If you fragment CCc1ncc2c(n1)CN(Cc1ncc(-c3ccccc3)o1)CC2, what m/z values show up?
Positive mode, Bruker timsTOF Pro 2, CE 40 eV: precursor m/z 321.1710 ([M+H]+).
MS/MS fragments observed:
STRONG [> 30 %]: 176.119 [C10H14N3+] / 163.111 / 162.103 [C9H12N3+] / 103.055
MEDIUM [5–30 %]: 160.075 [C10H10NO+] / 158.061 [C10H8NO+] / 148.088 [C8H10N3+]
WEAK [≤ 5 %]: 136.100 [C8H12N2+] / 105.034 / 77.039 [C6H5+]
Collision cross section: 180.8
